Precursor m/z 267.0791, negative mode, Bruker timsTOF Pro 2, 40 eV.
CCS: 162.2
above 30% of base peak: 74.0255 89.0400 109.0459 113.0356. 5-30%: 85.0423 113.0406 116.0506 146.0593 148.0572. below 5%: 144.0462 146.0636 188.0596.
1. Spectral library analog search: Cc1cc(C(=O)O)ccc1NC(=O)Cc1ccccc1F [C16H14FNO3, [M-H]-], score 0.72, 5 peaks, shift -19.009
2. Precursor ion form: [M-H]-
3. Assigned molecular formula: C12H13FN2O4
4. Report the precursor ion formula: C12H12FN2O4-
5. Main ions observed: 148.0572 C9H7FN-; 113.0356 C4H5N2O2-; 109.0459 C7H6F-; 89.0400 C7H5-; 74.0255 C2H4NO2-
6. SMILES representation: Cc1ccc(F)c(C(=O)NCC(=O)NCC(=O)O)c1
